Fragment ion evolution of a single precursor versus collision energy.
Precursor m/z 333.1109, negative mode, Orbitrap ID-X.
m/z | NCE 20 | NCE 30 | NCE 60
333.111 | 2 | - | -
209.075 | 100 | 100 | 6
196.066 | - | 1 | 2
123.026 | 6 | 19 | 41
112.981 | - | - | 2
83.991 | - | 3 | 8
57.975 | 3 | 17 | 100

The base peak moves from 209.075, C10H13N2OS-, at the lowest energy to 57.975, CNS-, at the highest.
- The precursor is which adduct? [M-H]-
- What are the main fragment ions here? 209.075 C10H13N2OS-, 57.975 CNS-
- Give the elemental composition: C17H22N2OS2
- Inferred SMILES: O=C1C(CSCc2ccccc2)NC(=S)N1C1CCCCC1
